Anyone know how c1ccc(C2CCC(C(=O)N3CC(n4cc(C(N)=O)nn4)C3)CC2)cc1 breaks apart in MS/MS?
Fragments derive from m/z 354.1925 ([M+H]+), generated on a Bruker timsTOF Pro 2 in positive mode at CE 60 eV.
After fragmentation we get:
81.0711 4 C6H9+
91.0551 100 C7H7+
115.0552 3 C9H7+
117.0712 9 C9H9+
CCS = 199.9
